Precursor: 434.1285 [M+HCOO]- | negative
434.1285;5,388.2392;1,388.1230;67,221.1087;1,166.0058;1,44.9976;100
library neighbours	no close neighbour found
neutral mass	389.1306
formula	C20H21ClFN3O2
smiles	O=C(NCc1ccc(Cl)cc1)NCC1CC(=O)N(Cc2ccc(F)cc2)C1
instrument	Orbitrap ID-X
collision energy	NCE 20
